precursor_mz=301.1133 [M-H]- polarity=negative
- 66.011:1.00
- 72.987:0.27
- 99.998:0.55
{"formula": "C15H18N4OS", "precursor_ion": "C15H17N4OS-", "fragments": "99.998 C2H2N3S-", "groups": "urea, benzene ring", "smiles": "n1ncsc1NC(=O)NC(c1ccccc1)C1CCCC1", "instrument": "Bruker timsTOF Pro 2", "collision_energy": "60 eV", "ccs": "178.5"}
